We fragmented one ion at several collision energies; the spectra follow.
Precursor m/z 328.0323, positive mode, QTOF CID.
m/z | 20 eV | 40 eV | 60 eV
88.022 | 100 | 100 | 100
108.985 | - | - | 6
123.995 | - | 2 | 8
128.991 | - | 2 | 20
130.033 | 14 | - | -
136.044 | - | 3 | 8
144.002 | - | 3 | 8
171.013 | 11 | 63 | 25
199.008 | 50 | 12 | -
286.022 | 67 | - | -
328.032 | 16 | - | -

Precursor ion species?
[M+H]+
Annotate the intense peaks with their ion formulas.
286.022 C11H10ClFN3OS+; 199.008 C8H5ClFN2O+; 171.013 C7H5ClFN2+; 88.022 C3H6NS+
Which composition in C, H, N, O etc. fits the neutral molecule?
C13H11ClFN3O2S
Structure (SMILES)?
CC(=O)N1CSCC1c1nc(-c2cccc(Cl)c2F)no1
